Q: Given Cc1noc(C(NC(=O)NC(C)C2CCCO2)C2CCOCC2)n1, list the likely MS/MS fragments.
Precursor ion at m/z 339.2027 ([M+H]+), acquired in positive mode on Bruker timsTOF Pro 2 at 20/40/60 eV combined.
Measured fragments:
strong (>30%): 97.066 [C6H9O+] 114.092 [C6H12NO+] 198.124 [C9H16N3O2+]
medium (5-30%): 99.082 [C6H11O+] 116.108 [C6H14NO+] 339.203 [C16H27N4O4+]
weak (<5%): 79.055 [C6H7+] 84.082 [C5H10N+] 96.081 [C6H10N+] 142.087 [C7H12NO2+]
